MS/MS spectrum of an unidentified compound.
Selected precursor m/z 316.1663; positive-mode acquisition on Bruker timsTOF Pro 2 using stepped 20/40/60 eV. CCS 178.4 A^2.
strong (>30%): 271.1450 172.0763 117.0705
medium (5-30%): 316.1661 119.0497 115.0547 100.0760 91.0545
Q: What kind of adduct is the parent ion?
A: [M+H]+
Q: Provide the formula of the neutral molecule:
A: C17H21N3O3
Q: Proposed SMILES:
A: COC1CC(C(N)=O)N(Cc2ncc(-c3ccc(C)cc3)o2)C1
